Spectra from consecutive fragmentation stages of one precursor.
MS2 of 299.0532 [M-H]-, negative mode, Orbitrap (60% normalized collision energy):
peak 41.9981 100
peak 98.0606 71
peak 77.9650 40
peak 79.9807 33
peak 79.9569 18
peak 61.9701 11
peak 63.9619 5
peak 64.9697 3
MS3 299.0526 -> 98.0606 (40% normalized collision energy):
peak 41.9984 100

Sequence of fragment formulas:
C12H15N2O3S2- -(C7H7NO2S2)-> C5H8NO-
Formula: C12H16N2O3S2
Structural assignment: O=C(CC1CC1)NS(=O)(=O)N1CCc2sccc2C1
